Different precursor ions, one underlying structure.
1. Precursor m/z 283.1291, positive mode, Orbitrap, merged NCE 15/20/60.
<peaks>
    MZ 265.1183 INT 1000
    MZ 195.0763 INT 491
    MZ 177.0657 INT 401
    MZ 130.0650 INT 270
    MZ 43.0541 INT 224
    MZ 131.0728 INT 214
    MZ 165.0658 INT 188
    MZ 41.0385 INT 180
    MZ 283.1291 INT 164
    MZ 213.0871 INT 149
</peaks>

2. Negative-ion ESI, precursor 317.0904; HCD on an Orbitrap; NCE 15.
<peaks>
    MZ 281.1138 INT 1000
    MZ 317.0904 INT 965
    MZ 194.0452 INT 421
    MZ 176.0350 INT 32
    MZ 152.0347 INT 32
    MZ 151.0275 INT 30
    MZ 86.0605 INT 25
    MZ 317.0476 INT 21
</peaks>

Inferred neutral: 282.1218 from 283.1291 as [M+H]+; 282.1210 from 317.0904 as [M+Cl]-
formula: C13H18N2O5
fragments: from the [M+H]+ precursor, 265.1183 C13H17N2O4+; 195.0763 C9H11N2O3+; 177.0657 C9H9N2O2+; 130.0650 C9H8N+; 43.0541 C3H7+
class: Benzenoids > Benzene and substituted derivatives
name: Corynecin III
smiles: CC(C)C(=O)NC(CO)C(O)c1ccc([N+](=O)[O-])cc1
